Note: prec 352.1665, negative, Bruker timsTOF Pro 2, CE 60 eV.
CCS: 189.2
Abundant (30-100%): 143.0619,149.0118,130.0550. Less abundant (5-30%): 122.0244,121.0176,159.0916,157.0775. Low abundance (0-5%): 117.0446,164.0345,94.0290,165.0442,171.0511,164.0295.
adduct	[M-H]-
formula	C20H23N3O3
groups	amide; methoxy; benzene ring; imidazole
smiles	CCCc1nc2ccccc2n1CC(=O)Nc1ccc(OC)cc1OC
